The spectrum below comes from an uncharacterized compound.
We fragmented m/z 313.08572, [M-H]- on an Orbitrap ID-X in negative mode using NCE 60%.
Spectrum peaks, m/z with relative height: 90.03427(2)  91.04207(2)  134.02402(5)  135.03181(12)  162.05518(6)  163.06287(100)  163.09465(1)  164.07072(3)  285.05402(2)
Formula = C13H18N2O5S
Smiles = c1cc(C(=O)OCC)ccc1NS(=O)(=O)N1CCOCC1
